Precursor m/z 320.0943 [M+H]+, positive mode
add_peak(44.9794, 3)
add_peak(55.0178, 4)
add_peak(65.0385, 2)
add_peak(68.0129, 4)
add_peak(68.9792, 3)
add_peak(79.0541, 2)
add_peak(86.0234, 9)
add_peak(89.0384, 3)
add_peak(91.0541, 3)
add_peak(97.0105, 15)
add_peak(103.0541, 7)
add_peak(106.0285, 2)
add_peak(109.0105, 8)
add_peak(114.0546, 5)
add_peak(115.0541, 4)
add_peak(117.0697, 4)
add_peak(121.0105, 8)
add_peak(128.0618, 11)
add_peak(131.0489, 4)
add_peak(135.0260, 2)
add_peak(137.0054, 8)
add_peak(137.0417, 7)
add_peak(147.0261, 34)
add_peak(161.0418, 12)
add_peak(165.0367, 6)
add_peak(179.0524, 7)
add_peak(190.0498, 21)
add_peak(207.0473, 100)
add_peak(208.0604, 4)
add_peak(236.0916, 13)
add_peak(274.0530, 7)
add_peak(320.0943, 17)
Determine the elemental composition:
C16H17NO4S
Anyone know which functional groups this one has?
ester, ketone, thiophene
Structure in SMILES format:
CCOC(=O)C1=C(N)OC2=C(C(=O)CCC2)C1c1cccs1
MS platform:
Orbitrap ID-X, MSn scans merged into one pseudo-MS2
Collision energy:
NCE 20/30/40/60 merged
